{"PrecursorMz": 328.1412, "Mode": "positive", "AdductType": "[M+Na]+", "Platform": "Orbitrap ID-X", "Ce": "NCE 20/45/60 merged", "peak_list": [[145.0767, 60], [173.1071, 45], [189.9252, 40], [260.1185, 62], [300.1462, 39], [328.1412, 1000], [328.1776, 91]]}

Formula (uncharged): C19H19N3O. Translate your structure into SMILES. CCN(C)C(=O)c1cc(-c2ccccc2)n(-c2ccccc2)n1.
